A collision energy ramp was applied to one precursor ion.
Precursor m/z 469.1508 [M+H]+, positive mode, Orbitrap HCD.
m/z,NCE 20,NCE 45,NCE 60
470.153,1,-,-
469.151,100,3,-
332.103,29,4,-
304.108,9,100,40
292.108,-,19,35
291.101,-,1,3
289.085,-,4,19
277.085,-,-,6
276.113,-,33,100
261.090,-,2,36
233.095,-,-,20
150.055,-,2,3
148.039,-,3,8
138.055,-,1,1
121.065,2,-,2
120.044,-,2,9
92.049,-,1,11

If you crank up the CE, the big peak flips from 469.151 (C26H21N4O5+) to 276.113 (C17H14N3O+).
Question: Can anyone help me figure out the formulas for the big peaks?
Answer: 332.103 C19H14N3O3+; 304.108 C18H14N3O2+; 292.108 C17H14N3O2+; 276.113 C17H14N3O+; 92.049 C6H6N+
Question: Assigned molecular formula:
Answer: C26H20N4O5
Question: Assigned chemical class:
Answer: Pyrimidines and pyrimidine derivatives
Question: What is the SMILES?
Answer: COc1ccc(-c2cc(=O)n3c4ccccc4n(CC(=O)Nc4ccc5c(c4)OCO5)c3n2)cc1
